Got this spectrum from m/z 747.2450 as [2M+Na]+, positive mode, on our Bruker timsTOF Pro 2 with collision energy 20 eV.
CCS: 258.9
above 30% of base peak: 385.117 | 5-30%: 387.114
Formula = C16H21F3N2O2S
